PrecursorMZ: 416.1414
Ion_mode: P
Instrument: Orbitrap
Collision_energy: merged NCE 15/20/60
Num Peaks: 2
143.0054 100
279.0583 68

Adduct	[M+H]+
Formula	C23H23ClFNO3
Smiles	COc1cc(CNCC(O)c2ccccc2)ccc1OCc1c(F)cccc1Cl
